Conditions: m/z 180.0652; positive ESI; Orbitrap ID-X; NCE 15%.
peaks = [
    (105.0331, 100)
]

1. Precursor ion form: [M+H]+
2. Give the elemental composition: C9H9NO3
3. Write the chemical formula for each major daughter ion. 105.0331 C7H5O+
4. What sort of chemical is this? Benzenoids > Benzene and substituted derivatives > Benzoic acids and derivatives
5. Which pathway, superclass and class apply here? Amino acids and Peptides; Small peptides; Aminoacids
6. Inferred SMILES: O=C(O)CNC(=O)c1ccccc1
7. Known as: Hippuric acid
8. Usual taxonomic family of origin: Hominidae
